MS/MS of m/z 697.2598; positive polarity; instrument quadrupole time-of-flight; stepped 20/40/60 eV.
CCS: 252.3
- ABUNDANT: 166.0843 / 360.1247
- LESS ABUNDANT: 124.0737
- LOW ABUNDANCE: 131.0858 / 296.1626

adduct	[2M+Na]+
neutral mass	337.1348
formula	C17H23NO4S
fragments	360.1247 C17H23NNaO4S+, 166.0843 C7H13NNaO2+, 124.0737 C5H11NNaO+
name	N-[(oxolan-2-yl)methyl]-2-(1,2,3,4-tetrahydronaphthalene-1-sulfonyl)acetamide
smiles	O=C(CS(=O)(=O)C1CCCc2ccccc21)NCC1CCCO1
